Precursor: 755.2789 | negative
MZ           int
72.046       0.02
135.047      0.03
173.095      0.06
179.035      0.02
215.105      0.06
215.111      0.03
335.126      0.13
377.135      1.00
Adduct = [2M-H]-
Formula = C18H22N2O7
Smiles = CC(=O)N(CC(=O)O)CC1CN(C(=O)Cc2ccc3c(c2)OCO3)CCO1
Instrument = Bruker timsTOF Pro 2
Collision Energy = 20/40/60 eV combined
Ccs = 257.9
